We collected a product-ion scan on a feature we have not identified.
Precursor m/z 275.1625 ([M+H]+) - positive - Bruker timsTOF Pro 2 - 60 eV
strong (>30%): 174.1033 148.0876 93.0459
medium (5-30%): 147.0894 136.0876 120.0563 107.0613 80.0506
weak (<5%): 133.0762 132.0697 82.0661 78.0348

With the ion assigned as [M+H]+, the free molecule has mass 275.1625 - 1.0073 = 274.1552.
Within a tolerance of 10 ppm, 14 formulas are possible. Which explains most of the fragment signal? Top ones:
C10H19FN6O2 -0.5 ppm, 34%
C11H23N4O2P -2.3 ppm, 34%
C15H21F3O +2.8 ppm, 42%
C13H18N6O +3.7 ppm, 96%
C17H22O3 -6.1 ppm, 65%
C13H18N6O accounts for m/z 93.0459 as C5H5N2+, something the runner-up C17H22O3 cannot do.
Most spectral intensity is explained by C13H18N6O; it sits at +3.7 ppm with RDBE 8.
Fragment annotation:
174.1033 C10H12N3+, loss of C3H7N3O
148.0876 C8H10N3+, loss of C5H9N3O
107.0613 C6H7N2+, loss of C7H12N4O
93.0459 C5H5N2+, loss of C8H14N4O
80.0506 C5H6N+, loss of C8H13N5O
The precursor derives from 2-[(2S,4R)-4-methoxy-2-(1H-1,2,4-triazol-5-yl)pyrrolidin-1-yl]-4,5-dimethylpyrimidine (C13H18N6O), SMILES COC1CC(c2ncn[nH]2)N(c2ncc(C)c(C)n2)C1.
The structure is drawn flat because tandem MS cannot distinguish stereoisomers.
